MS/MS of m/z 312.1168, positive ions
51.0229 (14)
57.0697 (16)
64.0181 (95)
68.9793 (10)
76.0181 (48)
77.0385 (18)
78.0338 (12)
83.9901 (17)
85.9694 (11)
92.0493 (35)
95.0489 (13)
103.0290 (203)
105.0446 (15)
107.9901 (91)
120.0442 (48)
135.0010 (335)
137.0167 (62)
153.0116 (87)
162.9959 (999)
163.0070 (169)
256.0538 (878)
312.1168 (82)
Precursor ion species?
[M+H]+
Formulas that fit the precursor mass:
C17H17N3OS (+0.9 ppm), C16H19ClFNO2 (+2.2 ppm), C8H18ClN7O4 (-4.4 ppm); 20 CHNOPSFCl formulas within 5 ppm
Determine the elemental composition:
C17H17N3OS
Structural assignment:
CCC(C)c1ccccc1NC(=O)c1ccc2nsnc2c1
Instrument:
Orbitrap ID-X, MSn scans merged into one pseudo-MS2
Energy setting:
merged NCE 20/30/40/60
